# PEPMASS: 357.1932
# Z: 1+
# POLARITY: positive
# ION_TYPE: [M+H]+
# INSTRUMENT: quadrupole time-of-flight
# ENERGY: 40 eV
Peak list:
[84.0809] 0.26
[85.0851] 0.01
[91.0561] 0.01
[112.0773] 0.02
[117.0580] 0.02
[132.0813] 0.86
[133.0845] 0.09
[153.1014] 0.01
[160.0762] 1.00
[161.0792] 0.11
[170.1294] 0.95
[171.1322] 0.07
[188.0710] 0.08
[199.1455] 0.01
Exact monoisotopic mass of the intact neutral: 356.1848. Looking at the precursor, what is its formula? C19H25N4O3+. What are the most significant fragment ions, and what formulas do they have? 188.0710 C11H10NO2+, 170.1294 C8H16N3O+, 160.0762 C10H10NO+, 132.0813 C9H10N+, 84.0809 C5H10N+. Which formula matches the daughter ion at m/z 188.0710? C11H10NO2+. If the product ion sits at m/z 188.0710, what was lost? C8H15N3O. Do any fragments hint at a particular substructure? 84.0809 = tetrahydropyridinium (piperidine type). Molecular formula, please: C19H24N4O3. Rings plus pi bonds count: 10. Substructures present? amide; lactam; urea; benzene ring; piperidine. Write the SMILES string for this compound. O=C(CN1C(=O)CCc2ccccc21)N1CCCC(N2CCNC2=O)C1.
